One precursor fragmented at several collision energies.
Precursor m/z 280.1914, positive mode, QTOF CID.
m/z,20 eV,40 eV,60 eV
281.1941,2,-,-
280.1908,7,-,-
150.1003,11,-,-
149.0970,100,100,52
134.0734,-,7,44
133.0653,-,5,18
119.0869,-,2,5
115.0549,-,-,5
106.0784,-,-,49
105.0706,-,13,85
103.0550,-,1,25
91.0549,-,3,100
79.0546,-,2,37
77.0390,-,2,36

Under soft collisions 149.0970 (C10H13O+) leads; under hard collisions 91.0549 (C7H7+) leads.
ADDUCT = [M+H]+
FORMULA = C16H25NO3
SMILES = C1C(OC)CN(Cc2cc(C)c(OC)c(C)c2)C1CO
